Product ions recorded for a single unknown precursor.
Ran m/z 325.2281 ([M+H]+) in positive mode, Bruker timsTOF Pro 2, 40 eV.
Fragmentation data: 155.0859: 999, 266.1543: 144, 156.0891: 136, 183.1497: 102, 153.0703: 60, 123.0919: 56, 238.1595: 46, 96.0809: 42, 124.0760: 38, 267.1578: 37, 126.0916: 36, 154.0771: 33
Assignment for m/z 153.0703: C12H9+. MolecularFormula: C21H28N2O. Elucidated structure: C1CC(C(=O)NC(C)C)CCN1CCc1ccc2ccccc2c1.
